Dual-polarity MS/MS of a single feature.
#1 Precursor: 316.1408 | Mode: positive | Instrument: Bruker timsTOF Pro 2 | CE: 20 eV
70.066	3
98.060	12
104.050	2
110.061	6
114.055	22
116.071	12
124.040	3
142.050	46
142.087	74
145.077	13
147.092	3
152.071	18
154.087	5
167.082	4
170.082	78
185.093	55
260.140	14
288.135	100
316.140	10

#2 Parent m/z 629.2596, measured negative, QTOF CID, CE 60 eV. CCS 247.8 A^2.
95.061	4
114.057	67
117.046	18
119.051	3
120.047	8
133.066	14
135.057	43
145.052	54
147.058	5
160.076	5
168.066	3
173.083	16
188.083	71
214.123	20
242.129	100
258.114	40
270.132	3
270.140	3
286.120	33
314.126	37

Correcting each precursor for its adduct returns 315.1335 from 316.1408 as [M+H]+; 315.1334 from 629.2596 as [2M-H]-.
What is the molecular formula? C15H17N5O3
Which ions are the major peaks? from the [M+H]+ precursor, 170.082 C8H12NO3+, 152.071 C8H10NO2+, 142.087 C7H12NO2+, 142.050 C6H8NO3+, 114.055 C5H8NO2+
Identity: 1-[2-(5-phenyl-2H-1,2,3,4-tetrazol-2-yl)propanoyl]pyrrolidine-3-carboxylic acid
Structure, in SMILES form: CC(C(=O)N1CCC(C(=O)O)C1)n1nnc(-c2ccccc2)n1
